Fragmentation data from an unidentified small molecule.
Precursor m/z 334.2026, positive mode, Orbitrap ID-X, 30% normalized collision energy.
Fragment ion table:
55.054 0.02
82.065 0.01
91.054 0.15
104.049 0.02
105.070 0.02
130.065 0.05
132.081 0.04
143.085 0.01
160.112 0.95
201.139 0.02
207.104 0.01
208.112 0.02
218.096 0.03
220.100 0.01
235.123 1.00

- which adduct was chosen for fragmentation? [M+H]+
- Assign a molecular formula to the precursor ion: C20H24N5+
- Which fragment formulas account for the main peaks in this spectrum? 160.112 C11H14N+, 132.081 C9H10N+, 130.065 C9H8N+, 91.054 C7H7+
- Are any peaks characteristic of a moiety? 91.054 = benzyl/tropylium
- Chemical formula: C20H23N5
- Which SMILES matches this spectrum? CCC(C)(N=Cc1ccccc1)c1nnnn1-c1c(C)cccc1C
